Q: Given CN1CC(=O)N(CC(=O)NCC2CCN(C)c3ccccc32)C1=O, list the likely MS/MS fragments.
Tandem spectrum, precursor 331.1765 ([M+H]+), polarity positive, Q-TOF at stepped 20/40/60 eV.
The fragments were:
91.054=0.13[C7H7+] 99.055=0.04[C4H7N2O+] 117.058=0.13[C8H7N+] 118.065=0.26[C8H8N+] 120.081=0.06[C8H10N+] 127.051=0.03[C5H7N2O2+] 130.065=0.22[C9H8N+] 131.073=0.20[C9H9N+] 132.081=0.39[C9H10N+] 143.075=0.04[C10H9N+] 144.081=0.42[C10H10N+] 145.088=0.24[C10H11N+] 158.097=0.08[C11H12N+] 159.104=0.04 160.113=1.00[C11H14N+] 331.177=0.79[C17H23N4O3+]
Ion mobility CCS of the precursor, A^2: 171.4
